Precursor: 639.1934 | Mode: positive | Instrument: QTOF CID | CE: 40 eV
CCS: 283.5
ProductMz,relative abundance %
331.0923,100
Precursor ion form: [2M+Na]+. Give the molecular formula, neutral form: C15H12N6O2. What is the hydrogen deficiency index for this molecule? 13.
